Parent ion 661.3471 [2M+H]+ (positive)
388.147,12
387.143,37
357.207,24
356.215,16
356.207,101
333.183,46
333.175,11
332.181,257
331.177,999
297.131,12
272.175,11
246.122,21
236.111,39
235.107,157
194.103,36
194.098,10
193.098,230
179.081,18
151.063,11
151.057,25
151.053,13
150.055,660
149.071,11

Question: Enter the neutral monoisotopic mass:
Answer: 330.1692
Question: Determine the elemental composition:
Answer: C17H22N4O3
Question: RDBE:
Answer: 9
Question: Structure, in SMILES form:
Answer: COc1nc(C)ccc1C(=O)N1CCOCC1c1c(C)n[nH]c1C
Question: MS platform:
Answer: Bruker timsTOF Pro 2
Question: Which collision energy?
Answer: 40 eV
Question: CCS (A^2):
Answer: 254.2
